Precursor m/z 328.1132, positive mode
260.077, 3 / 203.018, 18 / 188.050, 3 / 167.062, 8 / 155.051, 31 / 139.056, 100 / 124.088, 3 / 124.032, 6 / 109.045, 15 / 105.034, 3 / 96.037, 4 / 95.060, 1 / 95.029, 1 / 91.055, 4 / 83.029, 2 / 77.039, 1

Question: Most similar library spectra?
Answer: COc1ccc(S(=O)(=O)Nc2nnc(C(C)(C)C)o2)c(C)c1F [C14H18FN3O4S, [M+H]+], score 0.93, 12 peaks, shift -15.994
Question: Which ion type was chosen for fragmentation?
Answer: [M+H]+
Question: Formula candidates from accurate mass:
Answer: C14H16ClF2N5 (-0.9 ppm), C14H18FN3O3S (+1.9 ppm), C9H22ClN7S2 (-2.3 ppm), C12H26NO3PS2 (-9.9 ppm); 57 CHNOPSFCl formulas within 10 ppm
Question: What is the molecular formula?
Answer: C14H18FN3O3S
Question: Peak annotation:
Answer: 203.018 C8H8FO3S+; 139.056 C8H8FO+; 109.045 C7H6F+
Question: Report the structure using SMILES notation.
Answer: COc1ccc(S(=O)(=O)N(C)CCn2cccn2)c(C)c1F
Question: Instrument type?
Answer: Bruker timsTOF Pro 2
Question: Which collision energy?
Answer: 40 eV
Question: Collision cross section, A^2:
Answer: 168.7
